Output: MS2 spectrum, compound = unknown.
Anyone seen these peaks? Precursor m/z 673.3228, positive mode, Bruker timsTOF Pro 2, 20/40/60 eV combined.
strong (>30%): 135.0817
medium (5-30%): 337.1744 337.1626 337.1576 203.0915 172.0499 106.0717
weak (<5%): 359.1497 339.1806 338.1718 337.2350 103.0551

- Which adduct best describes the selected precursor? [2M+H]+
- Which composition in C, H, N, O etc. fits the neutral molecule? C19H20N4O2
- Compound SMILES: COc1ccc(C(C)N(C)C(=O)c2cnn(-c3ccccc3)n2)cc1
